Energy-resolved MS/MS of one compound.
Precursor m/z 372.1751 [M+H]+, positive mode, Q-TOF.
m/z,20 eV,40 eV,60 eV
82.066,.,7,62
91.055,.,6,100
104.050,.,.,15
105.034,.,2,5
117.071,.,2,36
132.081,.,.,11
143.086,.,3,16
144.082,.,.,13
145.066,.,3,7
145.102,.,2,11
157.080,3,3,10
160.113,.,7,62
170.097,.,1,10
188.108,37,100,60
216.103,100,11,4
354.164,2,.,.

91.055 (C7H7+) becomes the base peak at high energy, while 216.103 (C13H14NO2+) holds that role at low energy.
FORMULA: C20H25N3O2S
SMILES: c1ccccc1C(C(=O)Nc1ncc(C(C)(C)C)s1)N1CCCCC1=O
